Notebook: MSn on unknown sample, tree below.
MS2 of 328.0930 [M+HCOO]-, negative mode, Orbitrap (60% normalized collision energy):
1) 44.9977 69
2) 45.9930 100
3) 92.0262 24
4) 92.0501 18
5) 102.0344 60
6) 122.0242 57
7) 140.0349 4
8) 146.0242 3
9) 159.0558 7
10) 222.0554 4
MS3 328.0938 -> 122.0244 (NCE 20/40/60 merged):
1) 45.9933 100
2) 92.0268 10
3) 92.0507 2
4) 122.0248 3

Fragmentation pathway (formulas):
C16H14N3O5- -(C10H10N2O3)-> C6H4NO2-
- Predicted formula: C15H13N3O3
- Molecular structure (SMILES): CN1C(=O)c2ccccc2NC1c1ccc([N+](=O)[O-])cc1
